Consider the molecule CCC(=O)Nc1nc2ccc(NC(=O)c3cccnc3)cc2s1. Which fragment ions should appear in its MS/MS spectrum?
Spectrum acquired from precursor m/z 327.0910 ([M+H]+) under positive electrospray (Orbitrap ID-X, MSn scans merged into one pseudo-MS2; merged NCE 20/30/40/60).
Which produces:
above 30% of base peak: 271.065 [C13H11N4OS+]
5-30%: 51.023 78.034 [C5H4N+] 80.049 [C5H6N+] 106.029 [C6H4NO+] 165.036 [C7H7N3S+] 254.038 [C13H8N3OS+] 327.091 [C16H15N4O2S+]
